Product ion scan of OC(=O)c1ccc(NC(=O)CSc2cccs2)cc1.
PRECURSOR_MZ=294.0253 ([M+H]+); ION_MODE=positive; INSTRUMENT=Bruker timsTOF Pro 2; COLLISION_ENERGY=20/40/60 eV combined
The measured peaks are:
85.0105 19 C4H5S+
91.0536 18
92.0490 14 C6H6N+
120.0444 100 C7H6NO+
121.0287 22 C7H5O2+
128.9829 68 C5H5S2+
138.0552 43 C7H8NO2+
